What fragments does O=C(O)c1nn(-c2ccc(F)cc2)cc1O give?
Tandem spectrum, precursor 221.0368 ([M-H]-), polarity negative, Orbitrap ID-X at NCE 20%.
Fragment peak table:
95.0298;9 = C6H4F-, 110.0407;19, 150.0354;84, 177.0463;14 = C9H6FN2O-, 221.0361;100 = C10H6FN2O3-
